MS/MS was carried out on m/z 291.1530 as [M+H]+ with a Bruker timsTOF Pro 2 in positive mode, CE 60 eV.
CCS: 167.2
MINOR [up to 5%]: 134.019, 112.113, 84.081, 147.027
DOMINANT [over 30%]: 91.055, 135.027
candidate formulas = C16H22N2OS (+1.5 ppm), C15H27ClOS (-4.8 ppm), C18H23ClO (+6.8 ppm); 23 CHNOPSFCl formulas within 10 ppm
formula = C16H22N2OS
fragments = 135.027 C8H7S+, 134.019 C8H6S+, 112.113 C7H14N+, 91.055 C7H7+
diagnostic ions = 91.055 = benzyl/tropylium, 84.081 = tetrahydropyridinium (piperidine type)
rdbe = 7
groups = amide; primary amine; thioether; benzene ring; piperidine
smiles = CC(N)C1CCCN(C(=O)C2CSc3ccccc32)C1
